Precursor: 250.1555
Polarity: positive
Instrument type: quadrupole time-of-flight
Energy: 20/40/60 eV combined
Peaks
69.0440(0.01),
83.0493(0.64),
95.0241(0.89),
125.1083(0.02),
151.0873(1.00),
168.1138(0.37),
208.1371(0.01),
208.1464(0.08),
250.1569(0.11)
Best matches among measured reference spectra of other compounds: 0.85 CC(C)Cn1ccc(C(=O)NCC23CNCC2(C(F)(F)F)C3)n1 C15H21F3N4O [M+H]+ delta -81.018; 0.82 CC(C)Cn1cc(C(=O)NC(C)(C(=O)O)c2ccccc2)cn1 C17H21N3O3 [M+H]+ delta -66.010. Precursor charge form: [M+H-NH3]+. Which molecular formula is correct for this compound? C13H22N4O2. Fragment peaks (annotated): 151.0873 C8H11N2O+, 95.0241 C4H3N2O+, 83.0493 C5H7O+. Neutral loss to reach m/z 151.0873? C5H9NO. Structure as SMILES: CC(C)Cn1cc(C(=O)NC(C)(C)CC(N)=O)cn1. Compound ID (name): 3-methyl-3-{[1-(2-methylpropyl)-1H-pyrazol-4-yl]formamido}butanamide.
